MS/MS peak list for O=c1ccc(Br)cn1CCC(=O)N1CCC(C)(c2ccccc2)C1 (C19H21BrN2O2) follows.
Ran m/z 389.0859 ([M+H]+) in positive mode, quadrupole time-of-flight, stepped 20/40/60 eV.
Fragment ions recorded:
84.045 (4, C4H6NO+), 91.054 (4, C7H7+), 117.070 (6, C9H9+), 145.102 (11, C11H13+), 160.112 (7, C11H14N+), 162.128 (9, C11H16N+), 173.955 (3, C5H5BrNO+), 216.139 (100, C14H18NO+), 227.966 (10, C8H7BrNO2+), 389.087 (7, C19H22BrN2O2+)
CCS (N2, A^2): 185.7
